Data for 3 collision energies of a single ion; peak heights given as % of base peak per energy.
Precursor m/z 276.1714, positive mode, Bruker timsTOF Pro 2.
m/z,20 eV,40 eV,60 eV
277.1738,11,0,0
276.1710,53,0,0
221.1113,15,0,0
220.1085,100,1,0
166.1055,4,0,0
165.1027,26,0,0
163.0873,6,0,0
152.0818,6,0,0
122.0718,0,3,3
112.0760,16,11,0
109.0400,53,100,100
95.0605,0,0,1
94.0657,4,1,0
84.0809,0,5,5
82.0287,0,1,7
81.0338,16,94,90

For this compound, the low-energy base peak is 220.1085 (C11H14N3O2+) and the high-energy base peak is 109.0400 (C5H5N2O+).
ADDUCT	[M+H]+
FRAGMENTS	220.1085 C11H14N3O2+, 165.1027 C9H13N2O+, 112.0760 C6H10NO+, 109.0400 C5H5N2O+, 81.0338 C5H5O+
FORMULA	C15H21N3O2
SMILES	CC(C)(C)n1ncc(C(=O)N(C)Cc2ccoc2)c1C
NAME	1-tert-butyl-N-[(furan-3-yl)methyl]-N,5-dimethyl-1H-pyrazole-4-carboxamide
